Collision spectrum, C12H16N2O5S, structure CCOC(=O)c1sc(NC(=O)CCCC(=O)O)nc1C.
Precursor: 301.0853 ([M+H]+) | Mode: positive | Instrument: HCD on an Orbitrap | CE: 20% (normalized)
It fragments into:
- +++ [> 30 %]: 187.053 [C7H11N2O2S+] 301.085 [C12H17N2O5S+] 283.075 [C12H15N2O4S+]
- ++ [5–30 %]: 255.043 [C10H11N2O4S+] 159.022 [C5H7N2O2S+] 115.039 [C5H7O3+]
- + [≤ 5 %]: 87.044 [C4H7O2+]
